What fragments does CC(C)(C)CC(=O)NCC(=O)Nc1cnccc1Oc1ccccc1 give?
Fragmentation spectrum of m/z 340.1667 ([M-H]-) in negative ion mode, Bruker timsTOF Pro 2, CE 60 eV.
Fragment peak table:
strong (>30%): 185.072 109.041 108.033
medium (5-30%): 183.056 167.062 93.034
weak (<5%): 184.063
Ion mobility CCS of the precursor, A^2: 183.8
